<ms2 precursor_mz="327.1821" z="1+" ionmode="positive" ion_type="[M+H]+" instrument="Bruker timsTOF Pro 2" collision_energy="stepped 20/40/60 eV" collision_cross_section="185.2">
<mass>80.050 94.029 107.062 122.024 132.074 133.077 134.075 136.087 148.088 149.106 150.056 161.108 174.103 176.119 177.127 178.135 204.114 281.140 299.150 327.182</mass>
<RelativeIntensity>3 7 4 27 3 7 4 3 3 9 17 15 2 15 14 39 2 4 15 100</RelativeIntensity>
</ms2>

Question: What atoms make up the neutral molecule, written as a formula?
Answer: C18H22N4O2
Question: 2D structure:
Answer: C(C)Oc1ncccc1C(=O)NCc1ccnc(N2CCCC2)c1
